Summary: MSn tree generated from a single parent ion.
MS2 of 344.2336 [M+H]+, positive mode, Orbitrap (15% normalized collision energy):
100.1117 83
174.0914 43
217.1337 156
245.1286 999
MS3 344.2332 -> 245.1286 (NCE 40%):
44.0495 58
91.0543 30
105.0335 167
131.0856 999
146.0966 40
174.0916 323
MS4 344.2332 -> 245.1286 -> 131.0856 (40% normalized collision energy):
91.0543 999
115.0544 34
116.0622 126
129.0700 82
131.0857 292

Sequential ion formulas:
C20H30N3O2+ -(C6H13N)-> C14H17N2O2+ -(C4H6N2O2)-> C10H11+
formula: C20H29N3O2
smiles: C1(c2ccccc2)CCCN1C(=O)NC(C)C(=O)N1CCCCC1C
